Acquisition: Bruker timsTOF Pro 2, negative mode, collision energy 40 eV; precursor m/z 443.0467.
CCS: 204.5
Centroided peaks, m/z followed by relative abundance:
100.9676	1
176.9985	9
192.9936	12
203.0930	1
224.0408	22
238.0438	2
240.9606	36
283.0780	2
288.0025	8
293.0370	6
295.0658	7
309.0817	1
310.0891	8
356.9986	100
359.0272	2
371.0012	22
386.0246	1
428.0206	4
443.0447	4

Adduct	[M-H]-
Fragments	428.0206 C16H11F3N4O3S2-, 295.0658 C15H11N4OS-, 240.9606 C7H4F3O2S2-, 176.9985 C7H4F3S-
Neutral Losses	CH3 (a methyl radical) to 428.0206
Formula	C17H15F3N4O3S2
Groups	aniline nitrogen, sulfonamide, thioether, benzene ring, trifluoromethyl
Smiles	FC(F)(F)Sc1ccc(S(=O)(=O)Nc2ccc(-c3nnc(N(C)C)o3)cc2)cc1
